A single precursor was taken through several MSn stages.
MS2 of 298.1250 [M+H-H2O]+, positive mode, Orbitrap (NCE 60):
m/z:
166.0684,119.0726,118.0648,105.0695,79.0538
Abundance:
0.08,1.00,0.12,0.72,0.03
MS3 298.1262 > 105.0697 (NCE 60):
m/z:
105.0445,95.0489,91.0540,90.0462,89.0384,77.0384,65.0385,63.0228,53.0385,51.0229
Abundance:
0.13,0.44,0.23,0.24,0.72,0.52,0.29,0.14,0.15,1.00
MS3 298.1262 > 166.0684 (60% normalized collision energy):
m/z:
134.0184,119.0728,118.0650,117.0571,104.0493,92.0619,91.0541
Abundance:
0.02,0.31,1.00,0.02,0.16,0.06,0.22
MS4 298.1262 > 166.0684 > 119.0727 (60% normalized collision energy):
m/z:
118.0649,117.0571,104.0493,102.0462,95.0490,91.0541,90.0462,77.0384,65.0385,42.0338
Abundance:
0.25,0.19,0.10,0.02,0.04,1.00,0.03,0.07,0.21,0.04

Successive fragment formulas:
C18H20NOS+ -(C10H11NOS)-> C8H9+
C18H20NOS+ -(C9H8O)-> C9H12NS+ -(CH3S)-> C8H9N+
What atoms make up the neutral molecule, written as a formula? C18H21NO2S
Proposed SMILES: CSc1ccc(C(O)CNC(=O)Cc2cccc(C)c2)cc1
